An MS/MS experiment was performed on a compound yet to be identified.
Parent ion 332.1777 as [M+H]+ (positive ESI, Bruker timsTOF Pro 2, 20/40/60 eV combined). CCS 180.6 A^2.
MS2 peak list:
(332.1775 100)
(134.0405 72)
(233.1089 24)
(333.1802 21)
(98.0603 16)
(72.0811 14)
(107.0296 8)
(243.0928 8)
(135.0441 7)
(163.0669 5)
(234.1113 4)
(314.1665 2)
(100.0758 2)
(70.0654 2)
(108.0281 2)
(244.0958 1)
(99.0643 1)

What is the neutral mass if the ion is [M+H]+? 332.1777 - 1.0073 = 331.1704 Da.
At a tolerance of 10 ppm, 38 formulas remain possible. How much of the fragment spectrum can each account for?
C11H22FN9S +0.4 ppm, 54%
C18H22FN3O2 +2.5 ppm, 85%
C11H19F2N9O +7.1 ppm, 81%
C13H20F3N7 -8.5 ppm, 53%
C16H21F4N3 +9.9 ppm, 53%
Of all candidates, C18H22FN3O2 explains the product ions best (+2.5 ppm, RDBE 9).
How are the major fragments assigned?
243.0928 C14H12FN2O+, loss of C4H11NO
233.1089 C13H14FN2O+, loss of C5H9NO
163.0669 C9H8FN2+, loss of C9H15NO2
134.0405 C8H5FN+, loss of C10H18N2O2
107.0296 C7H4F+, loss of C11H19N3O2
98.0603 C5H8NO+, loss of C13H15FN2O
72.0811 C4H10N+, loss of C14H13FN2O2
These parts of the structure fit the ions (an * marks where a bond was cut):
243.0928 *C(=O)C1(*)CCCN(Cc2cc(C#N)ccc2F)C1
233.1089 *C1(O)CCCN(Cc2cc(C#N)ccc2F)C1
134.0405 *Cc1cc(C#N)ccc1F
107.0296 *Cc1cc(*)ccc1F
Pretty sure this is N#Cc1ccc(F)c(CN2CCCC(O)(C(=O)N3CCCC3)C2)c1 - formula checks out as C18H22FN3O2.
